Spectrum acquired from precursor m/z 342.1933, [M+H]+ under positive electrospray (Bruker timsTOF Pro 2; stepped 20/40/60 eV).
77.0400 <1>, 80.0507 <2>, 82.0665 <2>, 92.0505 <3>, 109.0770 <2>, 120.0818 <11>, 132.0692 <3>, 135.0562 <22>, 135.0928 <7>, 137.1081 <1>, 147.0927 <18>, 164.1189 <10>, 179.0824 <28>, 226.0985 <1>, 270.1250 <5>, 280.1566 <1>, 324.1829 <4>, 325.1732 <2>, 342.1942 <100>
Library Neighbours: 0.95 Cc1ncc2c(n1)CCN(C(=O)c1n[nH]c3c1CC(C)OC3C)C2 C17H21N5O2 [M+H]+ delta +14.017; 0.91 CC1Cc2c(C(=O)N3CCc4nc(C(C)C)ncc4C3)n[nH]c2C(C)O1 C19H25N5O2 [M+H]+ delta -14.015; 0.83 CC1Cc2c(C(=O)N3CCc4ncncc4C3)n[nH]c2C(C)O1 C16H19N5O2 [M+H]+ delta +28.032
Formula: C18H23N5O2
Smiles: CCc1ncc2c(n1)CCN(C(=O)c1n[nH]c3c1CC(C)OC3C)C2
